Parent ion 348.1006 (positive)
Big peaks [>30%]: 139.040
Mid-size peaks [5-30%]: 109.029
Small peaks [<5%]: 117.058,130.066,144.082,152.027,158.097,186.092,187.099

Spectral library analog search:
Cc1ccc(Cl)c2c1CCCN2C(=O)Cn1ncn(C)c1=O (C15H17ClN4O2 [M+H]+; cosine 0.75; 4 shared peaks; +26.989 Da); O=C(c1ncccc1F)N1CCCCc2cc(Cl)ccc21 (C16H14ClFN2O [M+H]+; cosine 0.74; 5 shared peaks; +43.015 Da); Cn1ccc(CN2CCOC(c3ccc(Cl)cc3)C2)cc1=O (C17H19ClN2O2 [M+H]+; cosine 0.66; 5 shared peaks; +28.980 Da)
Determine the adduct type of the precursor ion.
[M+H]+
Neutral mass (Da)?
347.0924
MolecularFormula:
C18H18ClNO4
Putative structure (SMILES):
Cc1occc(=O)c1OCC(=O)N1CCCCc2cc(Cl)ccc21
Instrument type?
Bruker timsTOF Pro 2
Energy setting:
60 eV
